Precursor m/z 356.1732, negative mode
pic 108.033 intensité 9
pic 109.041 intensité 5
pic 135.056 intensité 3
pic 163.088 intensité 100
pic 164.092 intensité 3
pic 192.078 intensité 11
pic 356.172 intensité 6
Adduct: [M-H]-
Formula: C18H23N5O3
Fragments: 192.078 C9H10N3O2-, 163.088 C9H11N2O-, 109.041 C5H5N2O-
Smiles: Cc1cc(NC(=O)N2CCC(Oc3cccnc3N3CCCC3)C2)no1
Name: N-(5-methyl-1,2-oxazol-3-yl)-3-{[2-(pyrrolidin-1-yl)pyridin-3-yl]oxy}pyrrolidine-1-carboxamide
Instrument: Bruker timsTOF Pro 2
Collision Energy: 20/40/60 eV combined
Ccs: 188.8
